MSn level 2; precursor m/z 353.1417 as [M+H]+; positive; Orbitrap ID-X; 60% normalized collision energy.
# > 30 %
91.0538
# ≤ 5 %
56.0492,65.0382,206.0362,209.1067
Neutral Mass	352.1342
Formula	C21H21ClN2O
Precursor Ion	C21H22ClN2O+
Fragments	206.0362 C11H9ClNO+; 91.0538 C7H7+; 65.0382 C5H5+
Smiles	OC1(c2cc3ccccc3nc2Cl)CCN(Cc2ccccc2)CC1
